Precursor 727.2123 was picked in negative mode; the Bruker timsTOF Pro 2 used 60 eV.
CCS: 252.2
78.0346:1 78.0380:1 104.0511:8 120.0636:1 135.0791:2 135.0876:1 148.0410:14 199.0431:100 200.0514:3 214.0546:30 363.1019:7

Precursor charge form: [2M-H]-
Calculate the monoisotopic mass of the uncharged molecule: 364.1093
Give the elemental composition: C17H20N2O5S
Precursor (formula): C34H39N4O10S2-
Which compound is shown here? 2-(4-methoxy-2,5-dimethylbenzenesulfonamido)-3-(pyridin-4-yl)propanoic acid
Structure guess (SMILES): COc1cc(C)c(S(=O)(=O)NC(Cc2ccncc2)C(=O)O)cc1C
